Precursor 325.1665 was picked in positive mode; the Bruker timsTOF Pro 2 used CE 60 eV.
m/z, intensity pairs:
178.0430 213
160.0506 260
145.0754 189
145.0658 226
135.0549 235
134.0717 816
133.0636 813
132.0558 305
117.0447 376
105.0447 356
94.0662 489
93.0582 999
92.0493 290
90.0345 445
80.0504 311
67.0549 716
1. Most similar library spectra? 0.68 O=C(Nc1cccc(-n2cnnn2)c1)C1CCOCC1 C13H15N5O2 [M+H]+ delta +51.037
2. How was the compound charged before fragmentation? [M+H]+
3. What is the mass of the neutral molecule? 324.1586
4. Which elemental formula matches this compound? C18H20N4O2
5. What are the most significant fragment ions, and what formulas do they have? 134.0717 C7H8N3+; 133.0636 C9H9O+; 94.0662 C6H8N+; 93.0582 C6H7N+; 67.0549 C5H7+
6. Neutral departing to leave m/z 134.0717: C11H13NO2
7. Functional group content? amide; nitrile; benzene ring
8. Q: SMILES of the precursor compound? CC(C)C(=O)Nc1cccc(-c2noc(C3(C#N)CCCC3)n2)c1
